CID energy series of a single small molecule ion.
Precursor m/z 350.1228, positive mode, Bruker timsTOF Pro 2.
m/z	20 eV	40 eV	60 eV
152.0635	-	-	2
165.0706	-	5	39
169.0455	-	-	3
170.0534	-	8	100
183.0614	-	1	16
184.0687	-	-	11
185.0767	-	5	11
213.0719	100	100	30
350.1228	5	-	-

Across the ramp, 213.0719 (C14H10FO+) is the base peak at the low end and 170.0534 (C12H7F+) at the high end.
ADDUCT	[M+H]+
FRAGMENTS	213.0719 C14H10FO+, 185.0767 C13H10F+, 184.0687 C13H9F+, 183.0614 C13H8F+, 170.0534 C12H7F+
FORMULA	C18H20FNO3S
SMILES	CCS(=O)(=O)CCNC(=O)c1ccc(-c2ccc(C)cc2)cc1F
NAME	N-[2-(ethanesulfonyl)ethyl]-3-fluoro-4'-methyl-[1,1'-biphenyl]-4-carboxamide
